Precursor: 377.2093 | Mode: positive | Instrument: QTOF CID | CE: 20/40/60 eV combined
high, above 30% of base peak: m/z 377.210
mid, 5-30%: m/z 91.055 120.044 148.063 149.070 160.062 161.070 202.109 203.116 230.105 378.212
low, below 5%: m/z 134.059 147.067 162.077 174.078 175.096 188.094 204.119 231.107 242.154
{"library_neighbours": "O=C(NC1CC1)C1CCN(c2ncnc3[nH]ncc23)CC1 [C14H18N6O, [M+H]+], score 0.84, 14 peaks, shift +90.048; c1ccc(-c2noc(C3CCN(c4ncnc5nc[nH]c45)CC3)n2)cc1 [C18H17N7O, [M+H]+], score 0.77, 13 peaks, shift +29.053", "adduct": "[M+H]+", "neutral_mass": "376.2012", "formula": "C21H24N6O", "fragments": "230.105 C11H12N5O+; 202.109 C10H12N5+; 175.096 C9H11N4+; 174.078 C8H8N5+; 162.077 C7H8N5+; 160.062 C7H6N5+; 148.063 C6H6N5+; 91.055 C7H7+", "groups": "amide; benzene ring; piperidine; pyrazole; pyrimidine", "name": "N-benzyl-N-cyclopropyl-1-{1H-pyrazolo[3,4-d]pyrimidin-4-yl}piperidine-4-carboxamide", "smiles": "O=C(C1CCN(c2ncnc3[nH]ncc23)CC1)N(Cc1ccccc1)C1CC1"}
